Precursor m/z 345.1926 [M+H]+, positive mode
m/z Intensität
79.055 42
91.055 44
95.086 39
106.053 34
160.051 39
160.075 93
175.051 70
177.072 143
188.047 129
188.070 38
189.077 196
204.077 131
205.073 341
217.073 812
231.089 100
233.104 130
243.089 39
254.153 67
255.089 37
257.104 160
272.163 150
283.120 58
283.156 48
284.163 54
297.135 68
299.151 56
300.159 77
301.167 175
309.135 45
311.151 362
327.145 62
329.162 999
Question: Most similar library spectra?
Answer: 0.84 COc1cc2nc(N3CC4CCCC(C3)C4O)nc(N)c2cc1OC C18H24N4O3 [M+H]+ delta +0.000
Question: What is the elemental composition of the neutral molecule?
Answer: C18H24N4O3
Question: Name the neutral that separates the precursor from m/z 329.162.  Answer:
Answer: CH4
Question: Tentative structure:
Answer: COc1cc2nc(N3CC4CCCC4(CO)C3)nc(N)c2cc1OC
Question: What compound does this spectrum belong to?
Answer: rac-[(3aR,6aR)-2-(4-amino-6,7-dimethoxyquinazolin-2-yl)-octahydrocyclopenta[c]pyrrol-3a-yl]methanol
Question: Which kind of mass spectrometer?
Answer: Bruker timsTOF Pro 2
Question: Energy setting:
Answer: 60 eV
Question: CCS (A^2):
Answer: 188.3
